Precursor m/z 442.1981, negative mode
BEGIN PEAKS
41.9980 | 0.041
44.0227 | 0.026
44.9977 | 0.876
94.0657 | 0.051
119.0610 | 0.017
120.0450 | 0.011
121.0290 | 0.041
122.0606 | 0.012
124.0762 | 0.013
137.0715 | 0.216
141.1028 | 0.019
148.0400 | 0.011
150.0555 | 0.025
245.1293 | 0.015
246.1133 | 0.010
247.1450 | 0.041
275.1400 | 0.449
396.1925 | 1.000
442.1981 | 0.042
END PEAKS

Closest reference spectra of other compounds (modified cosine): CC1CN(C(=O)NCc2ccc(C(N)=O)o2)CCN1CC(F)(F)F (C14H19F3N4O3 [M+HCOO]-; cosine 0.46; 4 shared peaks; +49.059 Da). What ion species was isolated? [M+HCOO]-. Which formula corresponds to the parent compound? C22H27N3O4. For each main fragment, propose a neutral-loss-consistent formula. 396.1925 C22H26N3O4-; 275.1400 C15H19N2O3-; 247.1450 C14H19N2O2-; 137.0715 C7H9N2O-; 121.0290 C7H5O2-; 94.0657 C6H8N-; 44.9977 CHO2-; 41.9980 CNO-. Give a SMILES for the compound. Cc1cc(C)c(C(=O)N2CCC(CC(=O)NCc3ccc4c(c3)OCO4)CC2)[nH]1. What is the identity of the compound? N-[(2H-1,3-BENZODIOXOL-5-YL)METHYL]-2-[1-(3,5-DIMETHYL-1H-PYRROLE-2-CARBONYL)PIPERIDIN-4-YL]ACETAMIDE. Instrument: Orbitrap ID-X. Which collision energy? stepped or merged NCE 15/20/60.
